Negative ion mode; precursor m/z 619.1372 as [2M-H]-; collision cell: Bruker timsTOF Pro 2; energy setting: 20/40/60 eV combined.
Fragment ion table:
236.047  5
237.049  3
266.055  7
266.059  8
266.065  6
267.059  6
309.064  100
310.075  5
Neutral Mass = 310.0720
Formula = C14H15ClN2O4
Smiles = CN1C(=O)NC2c3cc(Cl)cc(O)c3OC13CCOCC23
